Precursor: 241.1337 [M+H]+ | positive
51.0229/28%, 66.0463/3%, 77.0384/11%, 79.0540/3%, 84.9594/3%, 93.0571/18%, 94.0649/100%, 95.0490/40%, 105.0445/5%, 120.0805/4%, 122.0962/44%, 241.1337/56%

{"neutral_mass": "240.1263", "formula": "C15H16N2O", "groups": "urea; benzene ring", "smiles": "c1ccccc1NC(=O)Nc1ccc(CC)cc1", "name": "INH14", "instrument": "Orbitrap ID-X, MSn scans merged into one pseudo-MS2", "collision_energy": "NCE 20/30/40/60 merged"}
